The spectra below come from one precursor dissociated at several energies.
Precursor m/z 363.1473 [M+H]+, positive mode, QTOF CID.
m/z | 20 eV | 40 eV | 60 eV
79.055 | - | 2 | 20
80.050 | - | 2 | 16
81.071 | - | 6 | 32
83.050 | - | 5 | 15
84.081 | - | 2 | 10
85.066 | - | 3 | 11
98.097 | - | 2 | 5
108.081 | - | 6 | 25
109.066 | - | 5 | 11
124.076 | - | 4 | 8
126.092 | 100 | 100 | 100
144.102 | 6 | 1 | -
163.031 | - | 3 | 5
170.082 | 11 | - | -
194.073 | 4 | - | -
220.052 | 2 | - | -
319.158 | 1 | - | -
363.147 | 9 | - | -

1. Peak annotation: 126.092 C7H12NO+; 108.081 C7H10N+; 85.066 C5H9O+; 84.081 C5H10N+; 83.050 C5H7O+; 81.071 C6H9+
2. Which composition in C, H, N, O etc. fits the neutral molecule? C17H19FN4O4
3. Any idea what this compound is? 2-[1-({[3-(3-fluorophenyl)-1,2,4-oxadiazol-5-yl]methyl}carbamoyl)piperidin-3-yl]acetic acid
4. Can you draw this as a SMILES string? O=C(O)CC1CCCN(C(=O)NCc2nc(-c3cccc(F)c3)no2)C1
